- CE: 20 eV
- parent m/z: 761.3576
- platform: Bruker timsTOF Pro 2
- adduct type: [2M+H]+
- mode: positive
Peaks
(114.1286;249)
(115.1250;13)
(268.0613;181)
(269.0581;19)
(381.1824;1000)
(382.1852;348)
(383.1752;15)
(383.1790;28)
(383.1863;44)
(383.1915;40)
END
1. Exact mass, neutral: 380.1736
2. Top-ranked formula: C22H24N2O4
3. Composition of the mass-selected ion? C44H49N4O8+
4. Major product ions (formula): 381.1824 C22H25N2O4+; 268.0613 C15H10NO4+; 114.1286 C7H16N+
5. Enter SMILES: c1ccc2c(c1C(=O)Nc1ccccc1C(=O)N(C)C1CCCCC1)OCO2
